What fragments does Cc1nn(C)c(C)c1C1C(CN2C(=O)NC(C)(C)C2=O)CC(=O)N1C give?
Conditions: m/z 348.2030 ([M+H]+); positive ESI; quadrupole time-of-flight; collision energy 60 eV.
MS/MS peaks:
82.0655 45 C5H8N+
110.0606 100 C6H8NO+
120.0815 5 C8H10N+
123.0922 7 C7H11N2+
146.0841 13 C9H10N2+
147.0919 7 C9H11N2+
149.1071 5 C9H13N2+
161.1078 14 C10H13N2+
CCS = 184.7
